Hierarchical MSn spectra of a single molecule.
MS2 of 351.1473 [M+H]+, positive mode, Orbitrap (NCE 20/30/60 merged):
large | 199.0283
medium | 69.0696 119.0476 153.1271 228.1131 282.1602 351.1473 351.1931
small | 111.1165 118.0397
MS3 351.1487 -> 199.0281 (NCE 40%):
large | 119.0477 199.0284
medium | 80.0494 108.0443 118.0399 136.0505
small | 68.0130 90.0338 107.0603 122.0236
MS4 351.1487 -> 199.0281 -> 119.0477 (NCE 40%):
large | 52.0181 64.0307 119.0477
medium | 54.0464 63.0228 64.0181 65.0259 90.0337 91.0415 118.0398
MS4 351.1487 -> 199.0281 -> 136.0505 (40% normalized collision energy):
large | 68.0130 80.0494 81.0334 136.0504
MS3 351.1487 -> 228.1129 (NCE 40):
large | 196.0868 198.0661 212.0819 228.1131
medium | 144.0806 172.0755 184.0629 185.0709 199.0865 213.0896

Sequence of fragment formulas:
C16H23N4O3S+ -(C10H16O)-> C6H7N4O2S+ -(H2NO2S)-> C6H5N3+
Question: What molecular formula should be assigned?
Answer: C16H22N4O3S
Question: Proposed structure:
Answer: CC1(C)CCCCC1CC(=O)NS(=O)(=O)c1ccc2n[nH]nc2c1
